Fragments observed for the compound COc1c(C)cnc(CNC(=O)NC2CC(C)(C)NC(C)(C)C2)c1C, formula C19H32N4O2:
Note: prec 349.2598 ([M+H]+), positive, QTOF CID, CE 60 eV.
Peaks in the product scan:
77.0393 (34), 82.0660 (6), 91.0550 (12), 93.0704 (37), 120.0817 (100), 150.0925 (60)
